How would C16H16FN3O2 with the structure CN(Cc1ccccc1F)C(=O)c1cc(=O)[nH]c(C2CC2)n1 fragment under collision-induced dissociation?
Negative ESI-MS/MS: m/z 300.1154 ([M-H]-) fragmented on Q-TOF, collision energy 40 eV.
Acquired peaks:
300.115 274
280.108 77
265.084 247
264.078 116
222.079 30
221.071 62
213.066 84
198.043 324
191.070 39
190.062 164
185.071 49
176.083 48
147.056 30
134.048 999
95.028 34
67.006 40
66.034 63
CCS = 185.6
